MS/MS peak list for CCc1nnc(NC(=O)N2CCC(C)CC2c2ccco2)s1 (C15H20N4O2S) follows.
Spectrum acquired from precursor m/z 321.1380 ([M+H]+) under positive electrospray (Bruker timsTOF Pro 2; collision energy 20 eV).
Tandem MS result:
81.034 41
84.081 160
98.097 138
130.044 463
149.060 33
149.097 216
156.023 482
164.108 25
166.123 459
192.103 377
239.097 46
277.112 42
321.139 999
CCS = 176.7
